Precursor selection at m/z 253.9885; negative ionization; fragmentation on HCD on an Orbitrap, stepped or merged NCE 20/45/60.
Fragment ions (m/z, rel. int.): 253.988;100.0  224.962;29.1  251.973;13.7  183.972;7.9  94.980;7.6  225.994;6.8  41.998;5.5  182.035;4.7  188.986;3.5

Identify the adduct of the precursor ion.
[M-H]-
Candidate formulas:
C8H5N3O5S (+3.1 ppm), C11H4F3NOS (-3.1 ppm), C10H7Cl2N3O (-3.3 ppm), C7H10ClNO5S (-4.1 ppm); 14 CHNOPSFCl formulas within 5 ppm
MolecularFormula:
C10H7Cl2N3O
Is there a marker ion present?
41.998 = cyanate
2D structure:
Clc1ccc2c(c1Cl)CN1CC(=O)N=C1N2
Compound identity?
anagrelide
